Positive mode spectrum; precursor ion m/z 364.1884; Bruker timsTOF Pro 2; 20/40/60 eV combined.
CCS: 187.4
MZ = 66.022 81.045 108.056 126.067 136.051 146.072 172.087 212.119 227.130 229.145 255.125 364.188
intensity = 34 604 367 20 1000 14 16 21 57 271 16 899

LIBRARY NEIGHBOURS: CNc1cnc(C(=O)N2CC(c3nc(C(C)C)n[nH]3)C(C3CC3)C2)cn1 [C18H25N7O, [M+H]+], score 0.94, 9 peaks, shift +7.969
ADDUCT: [M+H]+
FORMULA: C19H21N7O
FRAGMENTS: 136.051 C6H6N3O+, 108.056 C5H6N3+, 81.045 C4H5N2+
SMILES: CNc1cnc(C(=O)N2CCC(c3nc(-c4ccccc4)n[nH]3)CC2)cn1
NAME: N-methyl-5-[4-(3-phenyl-1H-1,2,4-triazol-5-yl)piperidine-1-carbonyl]pyrazin-2-amine
